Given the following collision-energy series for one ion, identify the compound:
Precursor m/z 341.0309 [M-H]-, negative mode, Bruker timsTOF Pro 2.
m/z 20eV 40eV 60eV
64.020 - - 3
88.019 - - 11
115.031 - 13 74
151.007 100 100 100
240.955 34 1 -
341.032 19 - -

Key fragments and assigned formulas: 88.019 C6H2N-
Q: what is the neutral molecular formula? C13H15ClN4OS2
What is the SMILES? CC(C)NC(=O)CSc1nnc(Nc2ccccc2Cl)s1
